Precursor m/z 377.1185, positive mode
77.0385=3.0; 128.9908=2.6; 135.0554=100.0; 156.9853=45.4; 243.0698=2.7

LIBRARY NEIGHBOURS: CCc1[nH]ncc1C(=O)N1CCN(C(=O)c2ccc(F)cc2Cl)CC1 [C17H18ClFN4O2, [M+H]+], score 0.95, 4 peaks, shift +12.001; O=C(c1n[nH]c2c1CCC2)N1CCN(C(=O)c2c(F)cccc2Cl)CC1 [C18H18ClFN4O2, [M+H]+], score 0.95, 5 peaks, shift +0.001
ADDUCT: [M+H]+
FORMULA: C18H18ClFN4O2
FRAGMENTS: 156.9853 C7H3ClFO+; 135.0554 C7H7N2O+
SMILES: O=C(c1ccc(F)cc1Cl)N1CCN(C(=O)c2n[nH]c3c2CCC3)CC1
INSTRUMENT: Bruker timsTOF Pro 2
COLLISION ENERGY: 40 eV
CCS: 186.2
